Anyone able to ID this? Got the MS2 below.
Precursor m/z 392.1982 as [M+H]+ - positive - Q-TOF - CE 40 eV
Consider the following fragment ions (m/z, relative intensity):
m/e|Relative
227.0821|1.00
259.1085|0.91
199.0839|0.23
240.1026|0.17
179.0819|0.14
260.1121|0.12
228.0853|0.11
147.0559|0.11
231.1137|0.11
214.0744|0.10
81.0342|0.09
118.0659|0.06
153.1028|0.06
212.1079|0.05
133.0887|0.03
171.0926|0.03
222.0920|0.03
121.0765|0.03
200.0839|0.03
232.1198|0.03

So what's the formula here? C23H25N3O3
Proposed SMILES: COCCc1ccnc(NC(=O)c2occc2CN2c3ccccc3CC2C)c1
